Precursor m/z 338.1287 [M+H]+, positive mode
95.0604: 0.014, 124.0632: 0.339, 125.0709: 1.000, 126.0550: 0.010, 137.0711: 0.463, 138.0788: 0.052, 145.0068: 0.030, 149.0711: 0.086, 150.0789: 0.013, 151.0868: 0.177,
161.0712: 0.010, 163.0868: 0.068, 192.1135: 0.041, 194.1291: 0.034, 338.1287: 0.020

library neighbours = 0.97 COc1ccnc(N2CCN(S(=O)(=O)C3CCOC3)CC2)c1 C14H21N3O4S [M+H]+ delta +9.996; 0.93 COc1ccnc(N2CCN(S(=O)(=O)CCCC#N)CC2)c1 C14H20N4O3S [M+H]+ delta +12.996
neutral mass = 337.1209
candidate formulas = C14H16F5N3O (+0.2 ppm), C10H22ClF2N3O5 (-0.5 ppm), C14H25ClNO4P (+1.3 ppm), C14H19N5O3S (+1.7 ppm), C13H24ClN3O3S (-3.8 ppm); 30 CHNOPSFCl formulas within 5 ppm
formula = C14H19N5O3S
fragments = 192.1135 C10H14N3O+, 163.0868 C9H11N2O+, 151.0868 C8H11N2O+, 149.0711 C8H9N2O+, 138.0788 C7H10N2O+, 137.0711 C7H9N2O+, 125.0709 C6H9N2O+, 124.0632 C6H8N2O+
smiles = COc1ccnc(N2CCN(S(=O)(=O)c3cn[nH]c3C)CC2)c1
instrument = Orbitrap ID-X
collision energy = 45% (normalized)
